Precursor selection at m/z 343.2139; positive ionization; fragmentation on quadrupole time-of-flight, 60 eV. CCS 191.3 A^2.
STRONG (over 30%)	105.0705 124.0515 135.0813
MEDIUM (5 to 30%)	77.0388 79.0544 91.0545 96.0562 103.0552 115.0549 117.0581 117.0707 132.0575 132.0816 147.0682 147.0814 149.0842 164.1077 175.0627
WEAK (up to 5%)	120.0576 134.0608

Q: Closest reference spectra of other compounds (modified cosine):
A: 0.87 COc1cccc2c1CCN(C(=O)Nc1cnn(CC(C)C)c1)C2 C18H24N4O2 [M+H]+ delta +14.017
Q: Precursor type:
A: [M+H]+
Q: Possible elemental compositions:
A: C13H32Cl2N6 (+0.2 ppm), C19H26N4O2 (+3.1 ppm), C16H30ClF3N2 (+4.9 ppm), C12H23FN10O (+7.6 ppm), C9H30N10S2 (-8.8 ppm); 32 CHNOPSFCl formulas within 10 ppm
Q: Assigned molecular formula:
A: C19H26N4O2
Q: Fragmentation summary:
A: 135.0813 C9H11O+; 124.0515 C5H6N3O+; 105.0705 C8H9+
Q: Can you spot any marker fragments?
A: 91.0545 = benzyl/tropylium; 77.0388 = phenyl
Q: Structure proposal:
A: c1ccc2c(c1OC)CCN(C(=O)Nc1cc(C)n(C(C)CC)n1)C2
